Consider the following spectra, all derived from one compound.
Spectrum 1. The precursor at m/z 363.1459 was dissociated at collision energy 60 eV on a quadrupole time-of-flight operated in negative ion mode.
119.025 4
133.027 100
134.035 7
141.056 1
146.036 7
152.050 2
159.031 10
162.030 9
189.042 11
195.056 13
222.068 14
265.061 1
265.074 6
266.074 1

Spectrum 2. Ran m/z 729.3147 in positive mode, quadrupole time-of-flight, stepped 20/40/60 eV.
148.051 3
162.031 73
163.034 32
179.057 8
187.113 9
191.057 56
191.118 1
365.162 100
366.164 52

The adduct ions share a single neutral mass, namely 364.1532 from 363.1459 as [M-H]-, 364.1537 from 729.3147 as [2M+H]+.
{"formula": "C20H20N4O3", "fragments": "from the [2M+H]+ precursor, 365.162 C20H21N4O3+; 191.057 C8H7N4O2+; 187.113 C13H15O+; 179.057 C7H7N4O2+; 162.031 C7H4N3O2+", "smiles": "O=C(c1cnc2[nH]c(=O)[nH]c2c1)N1CC2(CCOCC2)C1c1ccccc1"}
